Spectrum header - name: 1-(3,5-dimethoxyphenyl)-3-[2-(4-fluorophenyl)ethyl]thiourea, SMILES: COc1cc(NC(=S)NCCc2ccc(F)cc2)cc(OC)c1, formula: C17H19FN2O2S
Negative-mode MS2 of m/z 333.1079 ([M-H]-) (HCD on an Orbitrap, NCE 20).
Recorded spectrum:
57.9754;0.106 | 152.0715;1.000 | 177.0672;0.114 | 211.0549;0.066 | 333.1060;0.430
